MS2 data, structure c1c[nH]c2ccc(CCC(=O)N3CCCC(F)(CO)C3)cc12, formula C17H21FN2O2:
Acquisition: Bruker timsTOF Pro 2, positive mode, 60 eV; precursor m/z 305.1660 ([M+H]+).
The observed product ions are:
- Intense (over 30%): 130.066 [C9H8N+]
- Moderate (5 to 30%): 77.039 [C6H5+]	96.081 [C6H10N+]	103.055
- Faint (up to 5%): 128.050 [C6H7FNO+]
